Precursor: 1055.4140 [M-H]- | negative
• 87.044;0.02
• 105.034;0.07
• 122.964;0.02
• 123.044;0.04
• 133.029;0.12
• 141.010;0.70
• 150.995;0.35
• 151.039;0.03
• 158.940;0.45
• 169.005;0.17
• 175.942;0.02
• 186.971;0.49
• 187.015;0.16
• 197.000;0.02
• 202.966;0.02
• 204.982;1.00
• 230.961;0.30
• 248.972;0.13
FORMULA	C52H74Cl2O18
FRAGMENTS	230.961 C9H5Cl2O3-, 204.982 C8H7Cl2O2-, 186.971 C8H5Cl2O-
CLASS	Phenylpropanoids and polyketides > Macrolides and analogues
NP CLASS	Polyketides / Macrolides
NAME	Fidaxomicin
SMILES	CCc1c(Cl)c(O)c(Cl)c(O)c1C(=O)OC1C(C)OC(OCC2=CC=CCC(O)C(C)=CC(CC)C(OC3OC(C)(C)C(OC(=O)C(C)C)C(O)C3O)C(C)=CC(C)=CCC(C(C)O)OC2=O)C(OC)C1O
INSTRUMENT	Orbitrap ID-X
COLLISION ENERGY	NCE 60
